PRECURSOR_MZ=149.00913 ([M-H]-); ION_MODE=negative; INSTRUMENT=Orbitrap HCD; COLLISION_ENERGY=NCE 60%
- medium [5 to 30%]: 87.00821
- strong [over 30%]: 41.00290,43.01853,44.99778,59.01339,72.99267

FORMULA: C4H6O6
NAME: Tartaric acid
SMILES: O=C(O)C(O)C(O)C(=O)O
